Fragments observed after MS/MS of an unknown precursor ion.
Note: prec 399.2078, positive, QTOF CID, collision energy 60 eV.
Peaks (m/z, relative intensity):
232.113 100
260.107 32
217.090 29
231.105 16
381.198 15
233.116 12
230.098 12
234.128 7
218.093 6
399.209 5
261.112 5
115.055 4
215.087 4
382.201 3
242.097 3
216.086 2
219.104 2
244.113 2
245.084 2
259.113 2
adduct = [M+H]+
neutral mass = 398.1994
formula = C26H26N2O2
smiles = c1(C)nc2ccccc2c(-c2ccccc2)c1CC(=O)N1CC2CC3CC2C1C3O
